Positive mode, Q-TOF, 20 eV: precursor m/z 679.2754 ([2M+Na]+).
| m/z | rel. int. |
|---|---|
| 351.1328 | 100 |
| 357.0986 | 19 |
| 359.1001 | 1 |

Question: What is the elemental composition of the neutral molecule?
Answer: C18H20N2O4
